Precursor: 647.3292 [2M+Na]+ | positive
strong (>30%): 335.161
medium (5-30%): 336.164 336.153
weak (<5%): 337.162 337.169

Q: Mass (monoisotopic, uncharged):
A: 312.1699
Q: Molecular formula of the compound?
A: C16H20N6O
Q: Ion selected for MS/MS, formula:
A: C32H40N12NaO2+
Q: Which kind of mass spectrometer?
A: Bruker timsTOF Pro 2
Q: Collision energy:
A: 40 eV
Q: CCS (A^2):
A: 286.6
